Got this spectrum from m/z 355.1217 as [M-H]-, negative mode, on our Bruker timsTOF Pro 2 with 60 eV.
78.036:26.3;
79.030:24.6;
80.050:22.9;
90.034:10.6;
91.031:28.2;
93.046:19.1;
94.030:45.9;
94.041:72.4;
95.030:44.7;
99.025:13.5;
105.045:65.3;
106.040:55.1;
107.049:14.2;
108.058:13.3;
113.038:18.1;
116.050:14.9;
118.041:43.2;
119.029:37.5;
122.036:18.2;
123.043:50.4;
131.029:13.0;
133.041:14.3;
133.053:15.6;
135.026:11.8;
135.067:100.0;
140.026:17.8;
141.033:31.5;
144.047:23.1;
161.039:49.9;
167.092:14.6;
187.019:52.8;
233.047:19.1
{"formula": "C18H17FN4O3", "fragments": "106.040 C5H4N3-, 105.045 C6H5N2-, 95.030 C6H4F-, 94.041 C4H4N3-, 94.030 C5H4NO-", "name": "4-[(3S,4S)-1-[5-(2-fluorophenyl)furan-2-carbonyl]-4-methoxypyrrolidin-3-yl]-1H-1,2,3-triazole", "smiles": "COC1CN(C(=O)c2ccc(-c3ccccc3F)o2)CC1c1c[nH]nn1"}
